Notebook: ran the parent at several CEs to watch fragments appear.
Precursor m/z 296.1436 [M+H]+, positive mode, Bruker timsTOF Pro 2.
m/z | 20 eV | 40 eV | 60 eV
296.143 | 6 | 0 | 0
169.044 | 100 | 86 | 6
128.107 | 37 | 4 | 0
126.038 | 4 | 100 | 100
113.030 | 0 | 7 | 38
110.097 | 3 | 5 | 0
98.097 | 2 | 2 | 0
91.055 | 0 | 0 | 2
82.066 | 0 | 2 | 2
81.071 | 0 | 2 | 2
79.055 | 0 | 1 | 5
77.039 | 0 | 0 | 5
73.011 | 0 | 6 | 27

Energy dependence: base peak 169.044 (C7H9N2OS+) at low CE -> 126.038 (C6H8NS+) at high CE.
Annotated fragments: 169.044 C7H9N2OS+, 128.107 C7H14NO+, 126.038 C6H8NS+, 113.030 C5H7NS+. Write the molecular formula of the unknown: C14H21N3O2S. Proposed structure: Cc1csc(CCNC(=O)N2CCC3(CCO3)CC2)n1. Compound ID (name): N-[2-(4-methyl-1,3-thiazol-2-yl)ethyl]-1-oxa-7-azaspiro[3.5]nonane-7-carboxamide.
